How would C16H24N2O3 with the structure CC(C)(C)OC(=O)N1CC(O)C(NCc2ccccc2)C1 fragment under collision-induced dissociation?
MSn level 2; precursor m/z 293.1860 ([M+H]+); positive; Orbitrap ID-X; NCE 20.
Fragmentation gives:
strong (>30%): 237.1235 [C12H17N2O3+] 193.1334 [C11H17N2O+] 91.0541 [C7H7+]
medium (5-30%): 176.1070 [C11H14NO+]
weak (<5%): 175.1230 [C11H15N2+] 158.0963 [C11H12N+] 101.0708 [C4H9N2O+]
